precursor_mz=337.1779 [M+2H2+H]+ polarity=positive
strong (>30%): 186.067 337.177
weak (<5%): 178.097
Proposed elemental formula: C15H17FN6O2. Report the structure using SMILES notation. Cc1nc(CN2CC(F)CC2CNC(=O)c2cc(C#N)c[nH]2)no1. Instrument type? Bruker timsTOF Pro 2. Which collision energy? 20 eV. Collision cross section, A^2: 246.2.
